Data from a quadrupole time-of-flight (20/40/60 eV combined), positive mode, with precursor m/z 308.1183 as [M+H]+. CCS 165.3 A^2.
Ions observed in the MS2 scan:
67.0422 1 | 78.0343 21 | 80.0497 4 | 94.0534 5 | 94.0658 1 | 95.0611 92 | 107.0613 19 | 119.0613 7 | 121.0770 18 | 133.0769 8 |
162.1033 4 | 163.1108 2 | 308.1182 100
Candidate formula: C13H17N5O2S
Connectivity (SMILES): Cn1nccc1S(=O)(=O)N1CCN(c2ccccn2)CC1
